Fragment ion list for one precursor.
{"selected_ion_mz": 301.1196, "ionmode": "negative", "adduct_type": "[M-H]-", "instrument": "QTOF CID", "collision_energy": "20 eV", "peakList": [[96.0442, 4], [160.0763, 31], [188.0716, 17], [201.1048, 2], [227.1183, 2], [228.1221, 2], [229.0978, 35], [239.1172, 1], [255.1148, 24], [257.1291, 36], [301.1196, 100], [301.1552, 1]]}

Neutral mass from [M-H]-: 301.1196 + 1.0073 = 302.1269 Da.
Candidate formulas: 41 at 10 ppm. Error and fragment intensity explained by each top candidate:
C8H20ClFN6O3 -0.2 ppm, 95%
C16H18N2O4 +0.7 ppm, 95%
C9H24ClN4O3P -1.9 ppm, 94%
C10H19N6O3P +4.1 ppm, 85%
Coverage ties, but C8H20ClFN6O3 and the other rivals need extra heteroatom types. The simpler C16H18N2O4 is right (+0.7 ppm; RDBE 9).
Fragment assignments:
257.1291 C15H17N2O2-, loss of carbon dioxide (CO2)
255.1148 C15H15N2O2-, loss of formic acid (or H2O + CO) (CH2O2)
229.0978 C13H13N2O2-, loss of C3H4O2
188.0716 C11H10NO2-, loss of C5H7NO2
160.0763 C10H10NO-, loss of C6H7NO3
96.0442 C5H6NO-, loss of C11H11NO3
Q: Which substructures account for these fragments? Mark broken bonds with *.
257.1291 *C1CCCN1C(=O)c1ccc(N2CCCC2=O)cc1
255.1148 *C1CCCN1C(=O)c1ccc(N2CCCC2=O)cc1
229.0978 *CCN(*)C(=O)c1ccc(N2CCCC2=O)cc1
188.0716 *C(=O)c1ccc(N2CCCC2=O)cc1
Identity: (2R)-1-[4-(2-oxopyrrolidin-1-yl)benzoyl]pyrrolidine-2-carboxylic acid, C16H18N2O4, structure O=C(O)C1CCCN1C(=O)c1ccc(N2CCCC2=O)cc1.
